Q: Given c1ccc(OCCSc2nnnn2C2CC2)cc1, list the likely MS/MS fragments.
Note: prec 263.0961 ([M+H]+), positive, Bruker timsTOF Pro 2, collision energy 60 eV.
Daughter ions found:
65.039  22; 77.039  1000; 86.006  24; 91.055  235; 93.070  24; 97.011  105; 103.055  86
Ion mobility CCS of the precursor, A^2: 157.2
